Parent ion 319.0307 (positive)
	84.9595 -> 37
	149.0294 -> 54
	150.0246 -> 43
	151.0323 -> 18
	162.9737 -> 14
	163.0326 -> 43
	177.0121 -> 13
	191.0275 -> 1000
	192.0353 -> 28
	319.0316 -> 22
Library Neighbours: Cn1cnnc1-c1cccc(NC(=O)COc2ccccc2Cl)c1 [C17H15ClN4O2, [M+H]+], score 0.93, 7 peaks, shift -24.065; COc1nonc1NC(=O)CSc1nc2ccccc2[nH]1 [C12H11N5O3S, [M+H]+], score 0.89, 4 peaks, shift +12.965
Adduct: [M+H]+
Formula: C15H11ClN2O2S
Precursor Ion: C15H12ClN2O2S+
Fragments: 191.0275 C9H7N2OS+; 163.0326 C8H7N2S+; 150.0246 C7H6N2S+
Groups: amide; benzene ring; thiazole; aryl chloride
Smiles: O=C(COc1ccc(Cl)cc1)Nc1ccc2ncsc2c1
Instrument: Orbitrap ID-X
Collision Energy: NCE 45
